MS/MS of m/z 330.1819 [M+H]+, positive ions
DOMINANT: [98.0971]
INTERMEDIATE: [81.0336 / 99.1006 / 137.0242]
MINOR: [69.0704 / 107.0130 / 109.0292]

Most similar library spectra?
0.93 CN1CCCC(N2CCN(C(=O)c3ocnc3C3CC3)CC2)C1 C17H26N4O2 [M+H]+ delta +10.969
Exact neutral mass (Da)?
329.1739
Candidate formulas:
C18H23N3O3 (+2.1 ppm), C16H25F2N3S (+2.7 ppm), C11H28N3O6P (+9.3 ppm); 35 CHNOPSFCl formulas within 10 ppm
What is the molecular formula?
C18H23N3O3
Rings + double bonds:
9
Molecular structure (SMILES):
Cc1cc(C)n(CC2CCN(C(=O)c3c(O)cccc3O)CC2)n1
Instrument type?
Bruker timsTOF Pro 2
CE:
60 eV
Collision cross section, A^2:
173.1
